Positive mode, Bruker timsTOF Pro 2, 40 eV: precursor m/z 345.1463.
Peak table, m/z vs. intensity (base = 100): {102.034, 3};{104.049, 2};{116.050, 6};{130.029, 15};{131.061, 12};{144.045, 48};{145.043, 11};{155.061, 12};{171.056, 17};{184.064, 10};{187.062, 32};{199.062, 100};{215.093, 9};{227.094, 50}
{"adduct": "[M+H]+", "formula": "C19H16N6O", "smiles": "CCn1c(=O)c2ccccc2n2c(CNc3ccc(C#N)cc3)nnc12", "name": "4-[({4-ethyl-5-oxo-4H,5H-[1,2,4]triazolo[4,3-a]quinazolin-1-yl}methyl)amino]benzonitrile"}
